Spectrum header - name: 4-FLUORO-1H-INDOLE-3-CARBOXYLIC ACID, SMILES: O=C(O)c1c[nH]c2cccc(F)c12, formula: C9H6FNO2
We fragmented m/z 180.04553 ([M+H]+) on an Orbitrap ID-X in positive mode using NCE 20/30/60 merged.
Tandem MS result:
180.04575 <92.8> | 162.03501 <100.0> | 160.03933 <8.5> | 136.05568 <42.1> | 134.03989 <39.6> | 109.04458 <25.7> | 107.02887 <31.5> | 104.04916 <24.2> | 96.04408 <6.0> | 95.04883 <7.0> | 89.03822 <5.3> | 83.02881 <6.0>
